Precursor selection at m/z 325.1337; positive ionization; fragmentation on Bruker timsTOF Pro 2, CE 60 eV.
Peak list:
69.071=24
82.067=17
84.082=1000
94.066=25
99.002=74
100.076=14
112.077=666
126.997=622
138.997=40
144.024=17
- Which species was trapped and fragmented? [M+H]+
- Fragment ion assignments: 126.997 C4H3N2OS+; 112.077 C6H10NO+; 84.082 C5H10N+
- Do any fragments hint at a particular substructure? 84.082 = tetrahydropyridinium (piperidine type)
- Suggest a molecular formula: C14H20N4O3S
- Structure, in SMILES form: CCCC(=O)N1CCCC(C(=O)Nc2nc(C(N)=O)cs2)C1
